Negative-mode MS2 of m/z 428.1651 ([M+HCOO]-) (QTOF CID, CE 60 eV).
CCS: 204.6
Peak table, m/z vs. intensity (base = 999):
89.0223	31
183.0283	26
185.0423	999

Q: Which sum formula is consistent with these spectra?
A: C21H25N3O2S
Q: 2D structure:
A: NCCNC(=O)C1CCCN(C(=O)c2cc3c(s2)-c2ccccc2CC3)C1
